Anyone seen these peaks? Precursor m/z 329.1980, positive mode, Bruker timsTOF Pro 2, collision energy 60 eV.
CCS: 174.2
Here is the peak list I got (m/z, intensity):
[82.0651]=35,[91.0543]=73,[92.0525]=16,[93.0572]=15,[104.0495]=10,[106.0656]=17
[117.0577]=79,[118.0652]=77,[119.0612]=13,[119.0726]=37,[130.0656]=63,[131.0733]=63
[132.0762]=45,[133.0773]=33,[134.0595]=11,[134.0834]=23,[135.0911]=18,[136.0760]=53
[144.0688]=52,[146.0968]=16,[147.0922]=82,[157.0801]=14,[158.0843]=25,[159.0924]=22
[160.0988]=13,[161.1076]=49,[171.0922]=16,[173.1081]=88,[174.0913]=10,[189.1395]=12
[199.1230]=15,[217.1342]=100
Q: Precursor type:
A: [M+H]+
Q: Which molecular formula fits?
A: C18H24N4O2
Q: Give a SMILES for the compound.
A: CC(C)c1noc(C(C)Nc2cccc(N3CCCCC3=O)c2)n1
